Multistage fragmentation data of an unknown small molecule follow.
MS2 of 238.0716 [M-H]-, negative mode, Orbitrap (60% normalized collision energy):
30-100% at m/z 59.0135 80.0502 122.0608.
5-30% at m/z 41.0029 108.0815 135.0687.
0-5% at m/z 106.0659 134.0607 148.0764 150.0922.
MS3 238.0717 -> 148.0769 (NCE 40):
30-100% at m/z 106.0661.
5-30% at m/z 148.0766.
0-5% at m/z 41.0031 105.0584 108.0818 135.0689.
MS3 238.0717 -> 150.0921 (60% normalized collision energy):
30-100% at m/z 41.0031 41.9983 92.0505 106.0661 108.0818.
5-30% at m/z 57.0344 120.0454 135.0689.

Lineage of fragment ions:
C11H12NO5- -(C2H2O4)-> C9H10NO-
C11H12NO5- -(C2O4)-> C9H12NO-
Formula	C11H13NO5
Class	Carbonyl compounds
Smiles	CC(=O)c1[nH]cc(CCC(=O)O)c1CC(=O)O
